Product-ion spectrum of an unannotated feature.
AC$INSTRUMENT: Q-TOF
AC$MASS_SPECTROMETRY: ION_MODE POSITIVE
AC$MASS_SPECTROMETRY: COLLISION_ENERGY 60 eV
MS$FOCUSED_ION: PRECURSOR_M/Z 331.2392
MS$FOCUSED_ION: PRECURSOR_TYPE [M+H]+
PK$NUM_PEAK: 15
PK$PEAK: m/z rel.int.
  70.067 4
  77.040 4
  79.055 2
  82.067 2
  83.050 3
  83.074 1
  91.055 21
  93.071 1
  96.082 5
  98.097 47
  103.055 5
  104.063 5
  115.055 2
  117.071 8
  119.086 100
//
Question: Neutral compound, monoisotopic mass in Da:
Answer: 330.2307
Question: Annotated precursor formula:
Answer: C20H31N2O2+
Question: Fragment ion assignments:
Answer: 119.086 C9H11+, 98.097 C6H12N+, 91.055 C7H7+
Question: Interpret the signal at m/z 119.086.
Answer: C9H11+
Question: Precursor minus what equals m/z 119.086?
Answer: C11H20N2O2
Question: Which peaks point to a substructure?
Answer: 91.055 = benzyl/tropylium; 77.040 = phenyl
Question: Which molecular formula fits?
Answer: C20H30N2O2
Question: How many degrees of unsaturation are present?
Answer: 7
Question: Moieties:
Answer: amide; tertiary amine; benzene ring; piperidine
Question: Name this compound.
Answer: 2-(2,5-dimethylphenyl)-N-{1-[(oxolan-3-yl)methyl]piperidin-4-yl}acetamide
Question: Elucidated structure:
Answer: Cc1ccc(C)c(CC(=O)NC2CCN(CC3CCOC3)CC2)c1
